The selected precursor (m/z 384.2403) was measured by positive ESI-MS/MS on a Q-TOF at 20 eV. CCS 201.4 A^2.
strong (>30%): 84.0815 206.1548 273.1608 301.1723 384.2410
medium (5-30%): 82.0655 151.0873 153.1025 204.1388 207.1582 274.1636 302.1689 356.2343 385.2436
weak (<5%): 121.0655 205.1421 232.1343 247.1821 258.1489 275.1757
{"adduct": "[M+H]+", "formula": "C21H29N5O2", "rdbe": "10", "smiles": "COc1ccccc1CC1CCN(C(=O)c2cn(C3CCNCC3)nn2)CC1", "name": "4-[(2-methoxyphenyl)methyl]-1-[1-(piperidin-4-yl)-1H-1,2,3-triazole-4-carbonyl]piperidine"}
